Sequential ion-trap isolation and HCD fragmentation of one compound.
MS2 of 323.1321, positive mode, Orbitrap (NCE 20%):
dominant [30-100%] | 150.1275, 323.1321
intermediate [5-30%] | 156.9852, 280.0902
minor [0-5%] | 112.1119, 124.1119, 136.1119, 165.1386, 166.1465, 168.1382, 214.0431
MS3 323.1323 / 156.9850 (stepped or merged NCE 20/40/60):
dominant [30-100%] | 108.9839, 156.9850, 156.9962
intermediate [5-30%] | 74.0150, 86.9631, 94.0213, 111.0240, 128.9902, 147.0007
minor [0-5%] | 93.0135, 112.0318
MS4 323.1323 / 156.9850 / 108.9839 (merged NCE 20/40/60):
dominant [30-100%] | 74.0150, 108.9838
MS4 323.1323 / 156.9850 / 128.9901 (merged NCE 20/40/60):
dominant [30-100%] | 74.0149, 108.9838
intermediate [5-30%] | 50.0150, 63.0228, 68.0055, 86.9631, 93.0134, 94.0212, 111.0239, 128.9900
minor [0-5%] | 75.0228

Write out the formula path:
C17H21ClFN2O+, minus C10H18N2 gives C7H3ClFO+, minus CHFO gives C6H2Cl+
C17H21ClFN2O+, minus C10H18N2 gives C7H3ClFO+, minus CO gives C6H3ClF+
1. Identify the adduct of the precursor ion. [M+H]+
2. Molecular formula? C17H20ClFN2O
3. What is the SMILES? c1cc(F)cc(Cl)c1C(=O)N1CC(N2CC3CCCC3C2)C1
